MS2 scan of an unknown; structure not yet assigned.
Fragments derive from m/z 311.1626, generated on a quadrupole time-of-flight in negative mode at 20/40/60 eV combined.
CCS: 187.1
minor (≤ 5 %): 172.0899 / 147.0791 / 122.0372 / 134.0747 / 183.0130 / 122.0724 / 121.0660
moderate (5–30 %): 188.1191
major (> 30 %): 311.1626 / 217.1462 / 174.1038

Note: [M-H]- assumed; M = 311.1626 + 1.0073 = 312.1699 Da.
Of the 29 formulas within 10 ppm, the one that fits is C16H20N6O (+0.1 ppm, RDBE 10).
Candidate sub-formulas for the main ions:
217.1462 C12H17N4-, loss of C4H2N2O
188.1191 C11H14N3-, loss of C5H5N3O
174.1038 C10H12N3-, loss of C6H7N3O
172.0899 C10H10N3-, loss of C6H9N3O
Fragment-to-structure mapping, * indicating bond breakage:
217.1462 *N1CC(c2nc(C3CC3)n[nH]2)C(C2CC2)C1
174.1038 *C(c1nc(C2CC2)n[nH]1)C(*)C1CC1
172.0899 *C(c1nc(C2CC2)n[nH]1)C(*)C1CC1
Match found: C16H20N6O / O=C(c1cc[nH]n1)N1CC(c2nc(C3CC3)n[nH]2)C(C2CC2)C1
